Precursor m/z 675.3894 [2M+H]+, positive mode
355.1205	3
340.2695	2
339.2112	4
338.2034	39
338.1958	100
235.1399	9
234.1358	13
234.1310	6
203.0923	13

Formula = C19H23N5O
Smiles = CCn1cc(C(=O)N(C)C(C)c2ccccc2)c(-c2cnn(C)c2)n1
Name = 1-ethyl-N,1'-dimethyl-N-(1-phenylethyl)-1H,1'H-[3,4'-bipyrazole]-4-carboxamide
Instrument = Bruker timsTOF Pro 2
Collision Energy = 40 eV
Ccs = 256.7
